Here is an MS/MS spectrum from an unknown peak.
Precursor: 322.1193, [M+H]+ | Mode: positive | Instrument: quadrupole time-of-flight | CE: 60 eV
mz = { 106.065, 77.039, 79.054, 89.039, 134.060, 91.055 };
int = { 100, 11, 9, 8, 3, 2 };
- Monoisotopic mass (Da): 321.1113
- Fragmentation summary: 106.065 C7H8N+; 89.039 C7H5+; 79.054 C6H7+; 77.039 C6H5+
- Elemental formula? C18H15N3O3
- Substructure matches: amide; benzene ring
- Assigned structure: NC(=O)c1ccc(CNC(=O)c2ccc(-c3cnco3)cc2)cc1
- Name: N-[(4-carbamoylphenyl)methyl]-4-(1,3-oxazol-5-yl)benzamide
